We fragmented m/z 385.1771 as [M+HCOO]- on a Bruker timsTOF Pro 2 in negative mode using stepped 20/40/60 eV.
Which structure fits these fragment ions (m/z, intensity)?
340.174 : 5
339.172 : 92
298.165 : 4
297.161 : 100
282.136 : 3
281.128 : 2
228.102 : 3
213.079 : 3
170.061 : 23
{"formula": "C20H24N2O3", "smiles": "COc1ccc2cc(CNC(=O)C3CCCN(C(C)=O)C3)ccc2c1", "name": "1-acetyl-N-[(6-methoxynaphthalen-2-yl)methyl]piperidine-3-carboxamide"}
